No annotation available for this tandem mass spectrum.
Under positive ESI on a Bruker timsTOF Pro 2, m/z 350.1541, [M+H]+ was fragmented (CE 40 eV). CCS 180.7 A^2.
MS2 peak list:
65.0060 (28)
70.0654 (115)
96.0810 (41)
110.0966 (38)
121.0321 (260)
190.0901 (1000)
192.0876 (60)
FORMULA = C17H23N3O3S
GROUPS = tertiary amine, benzene ring
SMILES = Cc1ccc(-c2noc(CN(C(C)CS(C)(=O)=O)C3CC3)n2)cc1
